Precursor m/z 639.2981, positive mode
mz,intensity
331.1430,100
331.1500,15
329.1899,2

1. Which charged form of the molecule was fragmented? [2M+Na]+
2. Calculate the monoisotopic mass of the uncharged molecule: 308.1536
3. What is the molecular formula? C16H21FN2O3
4. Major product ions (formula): 331.1430 C16H21FN2NaO3+
5. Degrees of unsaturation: 7
6. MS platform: Bruker timsTOF Pro 2
7. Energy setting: 20 eV
8. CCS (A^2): 240.0
